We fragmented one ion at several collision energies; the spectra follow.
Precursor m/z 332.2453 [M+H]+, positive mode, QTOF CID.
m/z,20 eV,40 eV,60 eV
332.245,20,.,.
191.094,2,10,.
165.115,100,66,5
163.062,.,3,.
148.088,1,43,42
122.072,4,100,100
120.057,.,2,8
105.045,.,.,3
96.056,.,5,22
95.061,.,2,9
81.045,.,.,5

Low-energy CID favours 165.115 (C8H13N4+), whereas high-energy CID favours 122.072 (C6H8N3+).
1. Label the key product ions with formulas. 165.115 C8H13N4+, 148.088 C8H10N3+, 122.072 C6H8N3+, 96.056 C4H6N3+
2. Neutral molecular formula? C18H29N5O
3. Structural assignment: CCCC1CCC(NC(=O)N2CCN(c3cccnn3)CC2)CC1
